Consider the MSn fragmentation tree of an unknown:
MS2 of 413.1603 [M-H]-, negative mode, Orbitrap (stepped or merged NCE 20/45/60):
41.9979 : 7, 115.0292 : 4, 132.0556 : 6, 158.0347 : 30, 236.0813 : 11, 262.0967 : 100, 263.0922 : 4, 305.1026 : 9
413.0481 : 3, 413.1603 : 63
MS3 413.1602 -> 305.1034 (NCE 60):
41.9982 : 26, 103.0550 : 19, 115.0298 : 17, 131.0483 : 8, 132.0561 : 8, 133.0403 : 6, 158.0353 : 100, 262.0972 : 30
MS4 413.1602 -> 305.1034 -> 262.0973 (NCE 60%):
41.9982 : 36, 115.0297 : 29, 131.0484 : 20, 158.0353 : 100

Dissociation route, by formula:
C24H21N4O3- -(C7H8O)-> C17H13N4O2- -(CHNO)-> C16H12N3O-
Molecular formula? C24H22N4O3
Annotation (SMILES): CC(NC(=O)OCc1ccccc1)c1ccc(C(=O)Nc2ccnc3[nH]ccc23)cc1
